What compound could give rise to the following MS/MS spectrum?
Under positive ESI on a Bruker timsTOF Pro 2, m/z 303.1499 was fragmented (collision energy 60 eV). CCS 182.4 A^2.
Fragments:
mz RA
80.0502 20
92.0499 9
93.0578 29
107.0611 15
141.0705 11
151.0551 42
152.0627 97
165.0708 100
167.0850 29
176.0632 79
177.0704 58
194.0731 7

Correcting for [M+H]+, the parent compound comes out at 303.1499 - 1.0073 = 302.1426 Da.
Exam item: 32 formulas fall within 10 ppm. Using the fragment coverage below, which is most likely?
C20H18N2O +2.4 ppm, 100%
C10H16F2N8O +3.7 ppm, 84%
C10H19FN8S -3.7 ppm, 84%
C13H15FN8 +7.5 ppm, 100%
Same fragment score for C20H18N2O and C13H15FN8; reported formula C20H18N2O (error +2.4 ppm, RDBE 13).
Product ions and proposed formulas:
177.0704 C14H9+, loss of C6H10N2O
176.0632 C14H8+, loss of C6H11N2O
167.0850 C13H11+, loss of C7H8N2O
165.0708 C13H9+, loss of C7H10N2O
152.0627 C12H8+, loss of C8H11N2O
151.0551 C12H7+, loss of C8H12N2O
107.0611 C6H7N2+, loss of C14H12O
93.0578 C6H7N+, loss of C14H12NO
80.0502 C5H6N+, loss of C15H13NO
It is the C20H18N2O compound drawn as O=C(NCc1ccncc1)C1CC1c1cccc2ccccc12.
